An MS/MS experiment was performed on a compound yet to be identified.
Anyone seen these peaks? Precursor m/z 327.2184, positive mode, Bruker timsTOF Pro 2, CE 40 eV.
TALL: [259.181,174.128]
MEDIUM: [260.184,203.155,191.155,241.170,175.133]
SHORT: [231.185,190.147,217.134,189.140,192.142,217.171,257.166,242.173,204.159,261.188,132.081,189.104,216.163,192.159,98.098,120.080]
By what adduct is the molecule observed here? [M+H]+
Anyone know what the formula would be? C19H26N4O
Groups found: amide; aniline nitrogen; benzene ring; imidazole
Resolved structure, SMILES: O=C(CCCn1ccnc1)Nc1cccc(N2CCCCCC2)c1
